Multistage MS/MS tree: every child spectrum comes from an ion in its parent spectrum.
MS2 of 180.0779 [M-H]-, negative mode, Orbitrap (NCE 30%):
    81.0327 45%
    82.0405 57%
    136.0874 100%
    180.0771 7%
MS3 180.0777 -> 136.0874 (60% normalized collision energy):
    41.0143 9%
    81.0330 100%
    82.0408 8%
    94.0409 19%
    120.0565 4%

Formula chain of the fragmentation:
C8H10N3O2- -(CO2)-> C7H10N3-
{"formula": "C8H11N3O2", "smiles": "OC(=O)C1CCc2nncn2CC1"}
